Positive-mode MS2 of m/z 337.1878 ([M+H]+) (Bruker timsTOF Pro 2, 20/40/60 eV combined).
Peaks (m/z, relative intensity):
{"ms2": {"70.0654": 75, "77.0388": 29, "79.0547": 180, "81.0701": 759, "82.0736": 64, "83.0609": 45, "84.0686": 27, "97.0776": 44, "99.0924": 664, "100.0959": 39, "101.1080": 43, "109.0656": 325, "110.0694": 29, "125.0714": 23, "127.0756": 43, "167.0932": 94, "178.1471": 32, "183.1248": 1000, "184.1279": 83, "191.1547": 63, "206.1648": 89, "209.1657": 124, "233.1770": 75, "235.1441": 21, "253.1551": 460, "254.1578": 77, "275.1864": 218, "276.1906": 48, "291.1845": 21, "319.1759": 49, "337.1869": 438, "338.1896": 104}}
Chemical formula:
C16H24N4O4
What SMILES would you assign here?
Cc1nc(CN2CCN(C(=O)C3(C(=O)O)CCCCC3)CC2)no1
Which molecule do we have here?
1-{4-[(5-methyl-1,2,4-oxadiazol-3-yl)methyl]piperazine-1-carbonyl}cyclohexane-1-carboxylic acid
